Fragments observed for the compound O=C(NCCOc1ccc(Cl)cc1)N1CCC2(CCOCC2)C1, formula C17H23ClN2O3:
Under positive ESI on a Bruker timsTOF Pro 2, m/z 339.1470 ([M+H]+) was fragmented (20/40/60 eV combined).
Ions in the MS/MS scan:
(67.055, 0.05) = C5H7+
(77.039, 0.06) = C6H5+
(79.054, 0.18) = C6H7+
(81.070, 0.13) = C6H9+
(82.065, 0.04) = C5H8N+
(91.054, 0.10) = C7H7+
(93.070, 0.07) = C7H9+
(95.086, 0.12) = C7H11+
(96.081, 0.05) = C6H10N+
(105.070, 0.05) = C8H9+
(107.086, 0.09) = C8H11+
(109.065, 0.05) = C7H9O+
(110.097, 0.04) = C7H12N+
(122.097, 0.04) = C8H12N+
(124.077, 0.04) = C7H10NO+
(138.092, 0.47) = C8H12NO+
(150.092, 0.11) = C9H12NO+
(168.103, 1.00) = C9H14NO2+
(211.145, 0.26) = C11H19N2O2+
(339.148, 0.64) = C17H24ClN2O3+
Collision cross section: 187.6
